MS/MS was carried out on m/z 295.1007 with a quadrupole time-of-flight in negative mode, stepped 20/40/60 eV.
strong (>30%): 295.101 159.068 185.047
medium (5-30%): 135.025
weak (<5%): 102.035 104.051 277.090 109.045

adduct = [M-H]-
neutral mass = 296.1073
candidate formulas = C16H13FN4O (+2.2 ppm), C12H18F2O6 (+2.8 ppm), C12H21FO5S (-4.7 ppm); 35 CHNOPSFCl formulas within 10 ppm
formula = C16H13FN4O
smiles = O=C(Cc1ccc(F)cc1)Nc1cc(-c2ccncc2)n[nH]1
